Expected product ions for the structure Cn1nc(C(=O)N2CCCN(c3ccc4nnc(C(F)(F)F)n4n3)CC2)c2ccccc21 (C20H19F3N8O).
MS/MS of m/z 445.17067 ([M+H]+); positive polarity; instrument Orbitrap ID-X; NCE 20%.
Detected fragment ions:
# Minor (up to 5%)
177.06586
# Intermediate (5 to 30%)
405.15866 [C20H18FN8O+] 425.16461 [C20H19F2N8O+]
# Dominant (over 30%)
159.05524 [C9H7N2O+] 445.17056 [C20H20F3N8O+]
